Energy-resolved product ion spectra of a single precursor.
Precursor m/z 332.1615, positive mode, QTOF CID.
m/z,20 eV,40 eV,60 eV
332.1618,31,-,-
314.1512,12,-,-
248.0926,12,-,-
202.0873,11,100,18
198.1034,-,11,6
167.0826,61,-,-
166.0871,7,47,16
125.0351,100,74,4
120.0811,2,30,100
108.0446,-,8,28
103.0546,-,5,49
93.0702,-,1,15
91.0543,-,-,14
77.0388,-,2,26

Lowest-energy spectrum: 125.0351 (C5H5N2O2+) on top. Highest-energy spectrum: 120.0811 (C8H10N+) on top.
{"adduct": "[M+H]+", "formula": "C17H21N3O4", "smiles": "CC(C)c1noc(CCC(=O)Nc2ccc(C(C)C(=O)O)cc2)n1"}
